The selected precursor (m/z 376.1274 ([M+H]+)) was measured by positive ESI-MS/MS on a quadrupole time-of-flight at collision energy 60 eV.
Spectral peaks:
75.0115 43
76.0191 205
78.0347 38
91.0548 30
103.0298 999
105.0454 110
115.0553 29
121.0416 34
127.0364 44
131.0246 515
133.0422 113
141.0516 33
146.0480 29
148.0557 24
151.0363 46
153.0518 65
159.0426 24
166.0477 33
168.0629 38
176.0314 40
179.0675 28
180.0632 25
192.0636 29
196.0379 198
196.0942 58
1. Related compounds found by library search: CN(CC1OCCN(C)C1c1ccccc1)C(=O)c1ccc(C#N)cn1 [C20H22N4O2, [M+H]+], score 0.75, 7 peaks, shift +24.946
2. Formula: C19H16F3N3O2
3. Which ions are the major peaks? 196.0379 C10H5F3N+
4. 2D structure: CC1COC(c2cccc(C(F)(F)F)c2)CN1C(=O)c1cnccc1C#N
